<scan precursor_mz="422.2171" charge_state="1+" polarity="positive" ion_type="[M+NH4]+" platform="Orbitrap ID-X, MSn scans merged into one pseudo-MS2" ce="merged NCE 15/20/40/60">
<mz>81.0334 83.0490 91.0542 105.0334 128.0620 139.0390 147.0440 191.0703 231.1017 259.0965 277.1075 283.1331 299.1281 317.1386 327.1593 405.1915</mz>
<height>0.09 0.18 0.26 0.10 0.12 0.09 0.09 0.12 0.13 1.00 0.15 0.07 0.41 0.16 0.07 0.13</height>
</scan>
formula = C22H28O7
name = Asteltoxin C
smiles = COc1cc(=O)oc(C=CC=CC=CC2OC3OC(C)C(C)(O)C3(C)C2O)c1C
reported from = Pochonia bulbillosa
